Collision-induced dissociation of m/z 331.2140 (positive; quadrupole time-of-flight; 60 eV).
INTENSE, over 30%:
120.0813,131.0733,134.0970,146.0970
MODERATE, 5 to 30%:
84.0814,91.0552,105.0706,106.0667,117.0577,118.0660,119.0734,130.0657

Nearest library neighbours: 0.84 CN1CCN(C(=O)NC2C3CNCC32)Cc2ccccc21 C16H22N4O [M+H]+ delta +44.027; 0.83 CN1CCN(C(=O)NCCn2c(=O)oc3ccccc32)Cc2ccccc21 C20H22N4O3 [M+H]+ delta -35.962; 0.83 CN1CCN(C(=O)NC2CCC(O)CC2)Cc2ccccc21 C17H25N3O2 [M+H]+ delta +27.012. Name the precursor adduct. [M+H]+. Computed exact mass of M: 330.2056. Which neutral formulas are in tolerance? C15H27FN4O3 (0.0 ppm), C11H26N10S (+1.4 ppm), C9H28FN8O2P (+3.1 ppm), C18H26N4O2 (+3.5 ppm); 19 CHNOPSFCl formulas within 10 ppm. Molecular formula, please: C18H26N4O2. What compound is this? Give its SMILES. CC(=O)N1CCC(NC(=O)N2CCN(C)c3ccccc3C2)CC1.
